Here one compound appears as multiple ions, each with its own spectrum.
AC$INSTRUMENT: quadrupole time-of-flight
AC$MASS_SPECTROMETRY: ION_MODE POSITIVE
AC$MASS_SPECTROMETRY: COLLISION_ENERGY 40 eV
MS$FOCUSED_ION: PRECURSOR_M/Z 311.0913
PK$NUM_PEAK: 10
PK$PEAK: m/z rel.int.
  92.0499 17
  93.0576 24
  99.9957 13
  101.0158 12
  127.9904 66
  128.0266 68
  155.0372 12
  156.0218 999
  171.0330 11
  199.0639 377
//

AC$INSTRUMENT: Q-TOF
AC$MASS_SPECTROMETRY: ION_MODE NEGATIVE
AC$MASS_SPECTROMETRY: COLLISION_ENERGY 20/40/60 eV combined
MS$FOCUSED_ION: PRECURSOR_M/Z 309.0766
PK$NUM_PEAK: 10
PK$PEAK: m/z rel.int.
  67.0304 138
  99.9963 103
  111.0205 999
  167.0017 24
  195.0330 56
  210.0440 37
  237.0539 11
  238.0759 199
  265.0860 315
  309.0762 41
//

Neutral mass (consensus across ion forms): 310.0840 from 311.0913 as [M+H]+, 310.0839 from 309.0766 as [M-H]-
formula: C13H15ClN4O3
fragments: from the [M+H]+ precursor, 199.0639 C9H12ClN2O+; 156.0218 C7H7ClNO+; 128.0266 C6H7ClN+; 127.9904 C5H3ClNO+
name: 1-{2-[(4-chloro-1-ethyl-1H-pyrrol-2-yl)formamido]ethyl}-1H-imidazole-4-carboxylic acid
smiles: CCn1cc(Cl)cc1C(=O)NCCn1cnc(C(=O)O)c1
